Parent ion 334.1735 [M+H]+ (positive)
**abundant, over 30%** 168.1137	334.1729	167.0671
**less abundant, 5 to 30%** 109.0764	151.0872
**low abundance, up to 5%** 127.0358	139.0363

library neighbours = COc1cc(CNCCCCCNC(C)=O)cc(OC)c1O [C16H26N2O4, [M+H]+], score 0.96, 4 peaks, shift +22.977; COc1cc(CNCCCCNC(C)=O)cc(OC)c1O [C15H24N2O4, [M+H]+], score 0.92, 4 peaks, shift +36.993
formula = C18H21F2N3O
groups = amide; benzene ring; pyrazole; aryl fluoride
smiles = c1(C)n[nH]c(C)c1CCC(=O)NC1(c2ccc(F)cc2F)CCC1
instrument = Bruker timsTOF Pro 2
collision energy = 20 eV
